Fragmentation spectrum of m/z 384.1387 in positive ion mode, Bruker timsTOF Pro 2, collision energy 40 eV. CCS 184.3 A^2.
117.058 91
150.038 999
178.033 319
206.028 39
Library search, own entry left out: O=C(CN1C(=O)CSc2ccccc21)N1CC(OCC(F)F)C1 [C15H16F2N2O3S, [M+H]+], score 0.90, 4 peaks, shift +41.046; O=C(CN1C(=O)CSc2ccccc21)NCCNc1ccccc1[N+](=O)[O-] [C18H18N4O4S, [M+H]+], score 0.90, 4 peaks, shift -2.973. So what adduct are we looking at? [M+H]+. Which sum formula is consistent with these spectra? C20H21N3O3S. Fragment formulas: 206.028 C10H8NO2S+; 178.033 C9H8NOS+; 150.038 C8H8NS+; 117.058 C8H7N+. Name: N-[2-(morpholin-4-yl)phenyl]-2-(3-oxo-3,4-dihydro-2H-1,4-benzothiazin-4-yl)acetamide. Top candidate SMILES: O=C(CN1C(=O)CSc2ccccc21)Nc1ccccc1N1CCOCC1.
